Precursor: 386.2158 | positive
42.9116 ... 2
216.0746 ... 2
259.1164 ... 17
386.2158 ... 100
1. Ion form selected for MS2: [M+H]+
2. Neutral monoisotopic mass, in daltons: 385.2089
3. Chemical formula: C18H26F3N5O
4. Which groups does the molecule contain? amide; tertiary amine; piperidine; pyrimidine; trifluoromethyl
5. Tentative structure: O=C(CN1CCC(Nc2cc(C(F)(F)F)ncn2)CC1)N1CCCCCC1
6. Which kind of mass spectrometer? Orbitrap ID-X
7. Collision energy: 20% (normalized)
